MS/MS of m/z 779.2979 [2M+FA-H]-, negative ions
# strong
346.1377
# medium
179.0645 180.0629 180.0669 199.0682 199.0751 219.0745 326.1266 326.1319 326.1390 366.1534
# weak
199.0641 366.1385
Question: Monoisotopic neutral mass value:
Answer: 367.1508
Question: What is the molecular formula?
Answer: C18H20F3N3O2
Question: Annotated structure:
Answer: CC(=O)Nc1ccc(CNC(=O)c2cc(C)n(CC(F)(F)F)c2C)cc1
Question: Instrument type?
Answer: Bruker timsTOF Pro 2
Question: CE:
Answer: 60 eV
Question: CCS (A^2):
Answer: 258.9
